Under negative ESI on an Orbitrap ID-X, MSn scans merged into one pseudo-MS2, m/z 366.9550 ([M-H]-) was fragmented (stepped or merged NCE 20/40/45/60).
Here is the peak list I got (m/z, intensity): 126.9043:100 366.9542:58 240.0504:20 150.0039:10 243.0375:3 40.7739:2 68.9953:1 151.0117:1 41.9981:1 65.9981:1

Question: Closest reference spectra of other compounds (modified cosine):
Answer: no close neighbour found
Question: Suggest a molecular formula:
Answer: C11H8F3IN2O
Question: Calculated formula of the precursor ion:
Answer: C11H7F3IN2O-
Question: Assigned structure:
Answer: Cc1cc(I)ccc1-n1[nH]c(C(F)(F)F)cc1=O
